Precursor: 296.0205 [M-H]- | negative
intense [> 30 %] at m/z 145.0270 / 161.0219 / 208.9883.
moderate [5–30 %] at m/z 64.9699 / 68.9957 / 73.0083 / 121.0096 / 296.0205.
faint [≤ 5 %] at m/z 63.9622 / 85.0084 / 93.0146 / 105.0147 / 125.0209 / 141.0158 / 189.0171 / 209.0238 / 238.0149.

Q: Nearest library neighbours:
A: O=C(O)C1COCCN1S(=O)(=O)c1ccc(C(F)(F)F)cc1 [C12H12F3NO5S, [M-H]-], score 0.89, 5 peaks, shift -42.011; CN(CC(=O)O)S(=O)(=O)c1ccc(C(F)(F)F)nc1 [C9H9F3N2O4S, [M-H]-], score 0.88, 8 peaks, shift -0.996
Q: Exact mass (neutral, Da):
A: 297.0283
Q: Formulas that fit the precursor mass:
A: C10H10F3NO4S (-1.6 ppm), C9H8F4N3O2P (-4.2 ppm), C9H8N5O5P (+5.0 ppm); 27 CHNOPSFCl formulas within 5 ppm
Q: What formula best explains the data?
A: C10H10F3NO4S
Q: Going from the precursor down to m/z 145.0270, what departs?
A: C3H5NO4S
Q: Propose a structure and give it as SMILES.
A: CN(CC(=O)O)S(=O)(=O)c1ccc(C(F)(F)F)cc1
Q: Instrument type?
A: Orbitrap ID-X, MSn scans merged into one pseudo-MS2
Q: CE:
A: NCE 20/30/40/60 merged
